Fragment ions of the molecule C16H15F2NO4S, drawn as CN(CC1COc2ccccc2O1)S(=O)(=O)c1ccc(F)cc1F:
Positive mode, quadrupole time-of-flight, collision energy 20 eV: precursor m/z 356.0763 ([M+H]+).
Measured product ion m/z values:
- up to 5%: 222.0211 [C10H8NO3S+], 121.0285 [C7H5O2+]
- 5 to 30%: 149.0598 [C9H9O2+], 179.0941 [C10H13NO2+], 176.9818 [C6H3F2O2S+], 136.0521 [C8H8O2+], 119.0492 [C8H7O+], 148.0518 [C9H8O2+], 178.0866 [C10H12NO2+]
- over 30%: 220.0244 [C8H8F2NO2S+], 356.0764 [C16H16F2NO4S+]
CCS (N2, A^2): 163.5
